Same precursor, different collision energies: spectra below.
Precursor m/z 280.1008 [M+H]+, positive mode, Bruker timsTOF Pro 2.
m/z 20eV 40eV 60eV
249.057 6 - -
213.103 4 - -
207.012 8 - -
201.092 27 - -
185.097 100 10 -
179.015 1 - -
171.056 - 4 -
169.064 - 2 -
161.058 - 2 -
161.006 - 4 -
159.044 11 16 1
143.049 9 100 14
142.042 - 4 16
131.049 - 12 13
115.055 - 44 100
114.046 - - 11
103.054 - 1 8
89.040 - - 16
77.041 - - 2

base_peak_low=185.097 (C13H13O+); base_peak_high=115.055 (C9H7+)
1. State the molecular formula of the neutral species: C14H17NO3S
2. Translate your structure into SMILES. c12ccc(S(=O)(=O)NC)cc1ccc(OCCC)c2
3. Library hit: N-methyl-6-propoxynaphthalene-2-sulfonamide
